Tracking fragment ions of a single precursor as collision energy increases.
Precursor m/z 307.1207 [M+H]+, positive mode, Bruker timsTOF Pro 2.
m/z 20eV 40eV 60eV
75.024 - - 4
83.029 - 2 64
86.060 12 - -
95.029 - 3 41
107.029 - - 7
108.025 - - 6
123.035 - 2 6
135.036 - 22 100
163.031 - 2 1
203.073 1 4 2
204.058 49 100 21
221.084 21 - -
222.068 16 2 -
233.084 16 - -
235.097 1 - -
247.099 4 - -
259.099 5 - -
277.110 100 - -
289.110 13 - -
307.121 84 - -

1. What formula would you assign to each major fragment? 289.110 C14H14FN4O2+; 277.110 C13H14FN4O2+; 233.084 C11H10FN4O+; 221.084 C10H10FN4O+; 204.058 C10H7FN3O+; 95.029 C6H4F+; 86.060 C4H8NO+
2. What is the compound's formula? C14H15FN4O3
3. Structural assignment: Cc1nc(C(=O)NCC2COCO2)nn1-c1ccc(F)cc1
